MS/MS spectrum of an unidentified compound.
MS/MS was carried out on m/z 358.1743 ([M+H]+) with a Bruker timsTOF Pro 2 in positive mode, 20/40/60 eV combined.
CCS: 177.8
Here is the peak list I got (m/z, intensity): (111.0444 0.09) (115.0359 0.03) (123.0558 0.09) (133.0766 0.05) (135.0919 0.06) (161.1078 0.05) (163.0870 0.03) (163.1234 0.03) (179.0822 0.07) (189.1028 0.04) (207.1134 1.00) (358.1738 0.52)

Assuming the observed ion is [M+H]+, M is 358.1743 - 1.0073 = 357.1670 Da.
Accurate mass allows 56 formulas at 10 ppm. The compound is C17H22F3N3O2 (+1.7 ppm, 7 rings plus double bonds).
Fragment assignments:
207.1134 C11H15N2O2+, loss of C6H8F3N
179.0822 C9H11N2O2+, loss of C8H12F3N
135.0919 C8H11N2+, loss of C9H12F3NO2
123.0558 C6H7N2O+, loss of C11H16F3NO
111.0444 C6H7O2+, loss of C11H16F3N3
Observed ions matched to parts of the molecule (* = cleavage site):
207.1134 *C(=O)C1CCCOC1c1nccn1CC
179.0822 *C(=O)C1CCCOC1c1nccn1*
123.0558 *OC(*)c1nccn1CC
111.0444 *C(=O)C1CCCOC1*
Formula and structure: C17H22F3N3O2; CCn1ccnc1C1OCCCC1C(=O)N1CC=C(C(F)(F)F)CC1
